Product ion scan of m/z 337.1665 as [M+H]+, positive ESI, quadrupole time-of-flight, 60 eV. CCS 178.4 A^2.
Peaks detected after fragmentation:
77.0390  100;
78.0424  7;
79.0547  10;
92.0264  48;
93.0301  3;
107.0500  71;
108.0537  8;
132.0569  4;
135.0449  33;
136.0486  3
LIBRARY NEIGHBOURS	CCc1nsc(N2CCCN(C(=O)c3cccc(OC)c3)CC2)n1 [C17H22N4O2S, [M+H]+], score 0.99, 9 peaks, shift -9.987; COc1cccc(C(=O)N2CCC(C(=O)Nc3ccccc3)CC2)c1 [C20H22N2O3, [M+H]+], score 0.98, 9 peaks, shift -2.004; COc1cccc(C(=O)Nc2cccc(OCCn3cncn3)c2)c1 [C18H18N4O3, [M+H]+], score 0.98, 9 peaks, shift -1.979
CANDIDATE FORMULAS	C16H29FO2S2 (-0.2 ppm), C11H22ClFN8O (+0.9 ppm), C19H20N4O2 (+1.8 ppm), C11H21F5N4O2 (+2.3 ppm); 44 CHNOPSFCl formulas within 10 ppm
FORMULA	C19H20N4O2
FRAGMENTS	135.0449 C8H7O2+; 132.0569 C7H6N3+; 107.0500 C7H7O+; 79.0547 C6H7+; 77.0390 C6H5+
DIAGNOSTIC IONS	135.0449 = methylenedioxybenzyl or methoxybenzoyl, 77.0390 = phenyl
SMILES	COc1cccc(C(=O)N2CCCN(c3ccc(C#N)nc3)CC2)c1
